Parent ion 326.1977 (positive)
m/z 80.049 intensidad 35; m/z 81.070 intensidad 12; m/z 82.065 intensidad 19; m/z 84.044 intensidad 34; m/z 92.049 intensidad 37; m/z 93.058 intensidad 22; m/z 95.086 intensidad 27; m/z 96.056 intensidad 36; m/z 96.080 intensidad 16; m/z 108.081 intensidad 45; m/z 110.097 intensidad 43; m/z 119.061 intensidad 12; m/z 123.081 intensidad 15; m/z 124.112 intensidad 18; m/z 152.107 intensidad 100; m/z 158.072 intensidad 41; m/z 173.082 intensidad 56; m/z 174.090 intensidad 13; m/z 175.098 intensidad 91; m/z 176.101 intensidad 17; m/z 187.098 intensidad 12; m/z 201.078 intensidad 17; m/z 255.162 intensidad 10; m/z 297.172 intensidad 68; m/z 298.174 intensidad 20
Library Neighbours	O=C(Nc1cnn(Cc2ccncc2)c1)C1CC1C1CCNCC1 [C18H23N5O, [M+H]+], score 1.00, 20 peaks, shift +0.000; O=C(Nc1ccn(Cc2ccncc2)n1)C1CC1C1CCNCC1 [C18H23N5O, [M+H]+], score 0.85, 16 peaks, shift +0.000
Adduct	[M+H-H2O]+
Formula	C18H25N5O2
Fragments	297.172 C17H21N4O+; 175.098 C9H11N4+; 152.107 C9H14NO+
Groups	amide, alcohol, tertiary amine, pyridine, piperazine, pyrazole
Smiles	CCC(O)CN1CCN(C(=O)c2cn(C)nc2-c2cccnc2)CC1
Instrument	Bruker timsTOF Pro 2
Collision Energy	40 eV
Ccs	174.8
